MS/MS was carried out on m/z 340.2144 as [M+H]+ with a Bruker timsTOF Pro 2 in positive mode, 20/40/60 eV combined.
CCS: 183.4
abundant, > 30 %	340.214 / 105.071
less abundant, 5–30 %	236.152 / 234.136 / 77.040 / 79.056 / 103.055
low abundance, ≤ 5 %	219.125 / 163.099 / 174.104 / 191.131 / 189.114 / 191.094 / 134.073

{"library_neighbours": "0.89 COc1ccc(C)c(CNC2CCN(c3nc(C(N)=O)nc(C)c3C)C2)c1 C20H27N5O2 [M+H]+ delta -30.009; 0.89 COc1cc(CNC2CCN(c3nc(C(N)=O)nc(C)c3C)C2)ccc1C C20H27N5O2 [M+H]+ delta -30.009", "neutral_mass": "339.2059", "formula": "C19H25N5O", "fragments": "236.152 C11H18N5O+; 234.136 C11H16N5O+; 219.125 C11H15N4O+; 163.099 C8H11N4+; 105.071 C8H9+; 103.055 C8H7+; 79.056 C6H7+; 77.040 C6H5+", "diagnostic_ions": "77.040 = phenyl", "smiles": "Cc1ccc(CNC2CCN(c3nc(C(N)=O)nc(C)c3C)C2)cc1"}
